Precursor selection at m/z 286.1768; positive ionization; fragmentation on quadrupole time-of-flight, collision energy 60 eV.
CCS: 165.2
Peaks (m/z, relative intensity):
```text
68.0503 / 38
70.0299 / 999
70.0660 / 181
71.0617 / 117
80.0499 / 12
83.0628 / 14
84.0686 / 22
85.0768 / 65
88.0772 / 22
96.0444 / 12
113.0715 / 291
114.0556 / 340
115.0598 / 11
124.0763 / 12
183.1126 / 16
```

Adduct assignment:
[M+H]+
Precursor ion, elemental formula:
C13H24N3O4+
State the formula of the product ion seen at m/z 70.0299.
C3H4NO+
Neutral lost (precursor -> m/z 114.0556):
C8H16N2O2
What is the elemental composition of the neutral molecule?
C13H23N3O4
Sum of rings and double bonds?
4
Please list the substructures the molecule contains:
amide, methoxy, urea, piperazine, morpholine
Give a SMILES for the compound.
COCCC(=O)N1CCN(C(=O)N2CCOCC2)CC1
